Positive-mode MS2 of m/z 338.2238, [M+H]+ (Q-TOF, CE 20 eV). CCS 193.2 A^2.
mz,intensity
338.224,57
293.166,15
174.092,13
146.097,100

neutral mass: 337.2154
formula: C21H27N3O
fragments: 293.166 C19H21N2O+, 174.092 C11H12NO+, 146.097 C10H12N+
groups: amide; tertiary amine; aniline nitrogen; benzene ring
name: N-{4-[2-(dimethylamino)ethyl]phenyl}-1-methyl-1,2,3,4-tetrahydroquinoline-4-carboxamide
smiles: CN(C)CCc1ccc(NC(=O)C2CCN(C)c3ccccc32)cc1
